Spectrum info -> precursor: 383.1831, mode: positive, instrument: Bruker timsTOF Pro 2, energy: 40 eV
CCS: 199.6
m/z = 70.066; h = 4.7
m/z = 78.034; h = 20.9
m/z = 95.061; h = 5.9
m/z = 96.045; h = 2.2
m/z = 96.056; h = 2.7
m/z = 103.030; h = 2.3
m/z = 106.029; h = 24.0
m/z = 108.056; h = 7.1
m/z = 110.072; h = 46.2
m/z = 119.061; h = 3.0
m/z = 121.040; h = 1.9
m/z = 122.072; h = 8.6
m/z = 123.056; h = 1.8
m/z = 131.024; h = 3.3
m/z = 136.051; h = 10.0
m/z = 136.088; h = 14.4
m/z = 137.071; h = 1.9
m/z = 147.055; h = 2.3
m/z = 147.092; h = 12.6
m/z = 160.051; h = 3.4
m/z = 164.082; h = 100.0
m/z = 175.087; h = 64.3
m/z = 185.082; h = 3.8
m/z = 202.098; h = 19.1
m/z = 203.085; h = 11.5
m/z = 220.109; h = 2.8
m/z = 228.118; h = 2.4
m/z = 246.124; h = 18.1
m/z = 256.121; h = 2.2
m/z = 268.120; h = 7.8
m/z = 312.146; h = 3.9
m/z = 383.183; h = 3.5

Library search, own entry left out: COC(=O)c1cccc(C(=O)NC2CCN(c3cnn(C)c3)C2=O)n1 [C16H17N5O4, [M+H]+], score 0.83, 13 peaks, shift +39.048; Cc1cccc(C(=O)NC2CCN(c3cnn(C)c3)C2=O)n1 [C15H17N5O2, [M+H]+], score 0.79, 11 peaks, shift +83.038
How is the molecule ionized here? [M+H]+
Formula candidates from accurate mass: C21H25F3O3 (+0.6 ppm), C19H22N6O3 (+1.3 ppm), C24H30S2 (-8.0 ppm); 84 CHNOPSFCl formulas within 10 ppm
Based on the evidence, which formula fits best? C19H22N6O3
Note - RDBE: 12
Identify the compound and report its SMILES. Cn1cc(N2CCC(NC(=O)c3cccc(C(=O)N4CCCC4)n3)C2=O)cn1
